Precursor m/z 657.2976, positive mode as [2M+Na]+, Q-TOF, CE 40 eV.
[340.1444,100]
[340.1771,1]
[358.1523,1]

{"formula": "C17H20FN3O2"}
